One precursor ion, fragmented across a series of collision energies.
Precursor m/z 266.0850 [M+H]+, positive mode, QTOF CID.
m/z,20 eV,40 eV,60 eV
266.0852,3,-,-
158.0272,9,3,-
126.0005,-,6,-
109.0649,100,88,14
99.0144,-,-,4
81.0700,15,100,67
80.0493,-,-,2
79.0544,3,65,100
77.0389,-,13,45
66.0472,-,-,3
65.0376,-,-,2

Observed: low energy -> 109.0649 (C7H9O+) base peak; high energy -> 79.0544 (C6H7+) base peak.
fragments: 109.0649 C7H9O+; 81.0700 C6H9+; 79.0544 C6H7+; 77.0389 C6H5+
formula: C13H15NO3S
smiles: COC(=O)c1csc(NC(=O)C2C3CCCC32)c1
